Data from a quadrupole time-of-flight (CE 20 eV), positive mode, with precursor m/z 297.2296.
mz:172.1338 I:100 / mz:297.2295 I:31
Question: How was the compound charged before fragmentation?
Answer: [M+H]+
Question: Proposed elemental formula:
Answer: C15H28N4O2
Question: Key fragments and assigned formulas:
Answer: 172.1338 C9H18NO2+
Question: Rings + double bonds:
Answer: 4
Question: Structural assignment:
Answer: CCCn1c(C)nnc1CN1CC(COC)OC(C)(C)C1
